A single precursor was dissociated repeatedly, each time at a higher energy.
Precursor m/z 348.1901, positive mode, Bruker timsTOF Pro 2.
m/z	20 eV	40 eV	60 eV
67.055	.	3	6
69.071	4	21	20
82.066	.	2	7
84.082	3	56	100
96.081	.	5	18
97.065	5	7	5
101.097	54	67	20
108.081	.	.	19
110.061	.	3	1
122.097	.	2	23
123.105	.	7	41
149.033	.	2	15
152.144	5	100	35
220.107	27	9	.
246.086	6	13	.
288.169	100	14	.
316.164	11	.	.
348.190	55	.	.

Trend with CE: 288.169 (C14H21F3N3+) dominant early, 84.082 (C5H10N+) dominant late.
Q: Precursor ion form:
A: [M+H]+
Q: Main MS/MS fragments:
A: 316.164 C15H21F3N3O+; 288.169 C14H21F3N3+; 246.086 C10H11F3N3O+; 220.107 C9H13F3N3+; 152.144 C10H18N+; 149.033 C5H4F3N2+; 123.105 C8H13N+; 101.097 C6H13O+
Q: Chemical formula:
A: C16H24F3N3O2
Q: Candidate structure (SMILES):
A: CCC(C)C(OC)C(=O)N1CCCC(n2ccc(C(F)(F)F)n2)C1
Q: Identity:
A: 2-methoxy-3-methyl-1-{3-[3-(trifluoromethyl)-1H-pyrazol-1-yl]piperidin-1-yl}pentan-1-one
